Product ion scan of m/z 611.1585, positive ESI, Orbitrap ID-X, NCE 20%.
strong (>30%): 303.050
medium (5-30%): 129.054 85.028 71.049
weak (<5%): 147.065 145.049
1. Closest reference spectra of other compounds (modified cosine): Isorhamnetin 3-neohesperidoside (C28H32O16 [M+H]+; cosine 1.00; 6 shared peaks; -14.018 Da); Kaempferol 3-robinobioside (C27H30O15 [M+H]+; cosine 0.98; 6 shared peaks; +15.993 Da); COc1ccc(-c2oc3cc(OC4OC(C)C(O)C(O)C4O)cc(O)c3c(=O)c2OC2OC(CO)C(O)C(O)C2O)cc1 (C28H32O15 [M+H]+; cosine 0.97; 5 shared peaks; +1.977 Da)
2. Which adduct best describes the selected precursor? [M+H]+
3. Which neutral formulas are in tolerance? C30H31ClF4N2OS2 (+1.6 ppm), C32H26N4O7S (-1.6 ppm), C27H30O16 (-3.5 ppm), C34H27ClF4O4 (-3.6 ppm); 506 CHNOPSFCl formulas within 5 ppm
4. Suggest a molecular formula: C27H30O16
5. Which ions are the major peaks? 303.050 C15H11O7+; 129.054 C6H9O3+; 85.028 C4H5O2+; 71.049 C4H7O+
6. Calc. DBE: 13
7. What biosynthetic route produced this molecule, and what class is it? Shikimates and Phenylpropanoids > Flavonoids > Flavonols
8. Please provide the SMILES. CC1OC(OCC2OC(Oc3c(-c4ccc(O)c(O)c4)oc4cc(O)cc(O)c4c3=O)C(O)C(O)C2O)C(O)C(O)C1O
9. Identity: RUTIN
10. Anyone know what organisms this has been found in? Hypericum perforatum, Styphnolobium japonicum and 668 more
